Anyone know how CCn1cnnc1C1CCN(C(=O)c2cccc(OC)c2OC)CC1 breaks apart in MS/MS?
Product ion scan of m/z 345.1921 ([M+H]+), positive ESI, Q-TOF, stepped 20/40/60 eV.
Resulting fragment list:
<pre>
165.055 / 100 [C9H9O3+]
345.192 / 36 [C18H25N4O3+]
122.037 / 31
121.029 / 12 [C7H5O2+]
77.039 / 9 [C6H5+]
150.032 / 8
</pre>
CCS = 178.8
